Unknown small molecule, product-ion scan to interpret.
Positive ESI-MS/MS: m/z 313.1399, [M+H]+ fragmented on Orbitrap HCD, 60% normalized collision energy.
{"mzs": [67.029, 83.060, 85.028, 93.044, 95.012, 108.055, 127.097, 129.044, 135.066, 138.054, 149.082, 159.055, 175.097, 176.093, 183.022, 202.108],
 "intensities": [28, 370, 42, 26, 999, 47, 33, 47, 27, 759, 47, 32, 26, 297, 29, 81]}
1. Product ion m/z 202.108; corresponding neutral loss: C5H5NO2
2. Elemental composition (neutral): C15H16N6O2
3. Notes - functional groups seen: amide, furan, imidazole, pyrimidine
4. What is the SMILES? N(CCNc1cc(-n2ccnc2C)ncn1)C(=O)c1ccco1
